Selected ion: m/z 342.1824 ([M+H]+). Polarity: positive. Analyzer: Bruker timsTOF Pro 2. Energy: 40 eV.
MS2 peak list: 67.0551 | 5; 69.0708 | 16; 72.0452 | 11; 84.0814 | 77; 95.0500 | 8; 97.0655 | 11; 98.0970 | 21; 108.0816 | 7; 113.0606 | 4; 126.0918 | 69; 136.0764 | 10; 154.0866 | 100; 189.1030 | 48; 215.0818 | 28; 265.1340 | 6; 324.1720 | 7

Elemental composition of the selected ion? C19H24N3O3+
Main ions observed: 154.0866 C8H12NO2+; 126.0918 C7H12NO+; 84.0814 C5H10N+
Candidate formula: C19H23N3O3
Detected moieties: amide, lactam, benzene ring
Proposed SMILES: Cc1nc(-c2cccc(NC(=O)C3CCCCN(C)C3=O)c2)oc1C
